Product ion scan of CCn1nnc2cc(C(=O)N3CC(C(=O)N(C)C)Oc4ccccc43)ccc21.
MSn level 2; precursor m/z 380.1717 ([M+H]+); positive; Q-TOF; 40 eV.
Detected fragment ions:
> 90.0349=70 <C6H4N+>
> 91.0553=42 <C7H7+>
> 117.0582=54 <C8H7N+>
> 118.0294=999 <C7H4NO+>
> 174.0668=576 <C9H8N3O+>
CCS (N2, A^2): 189.5
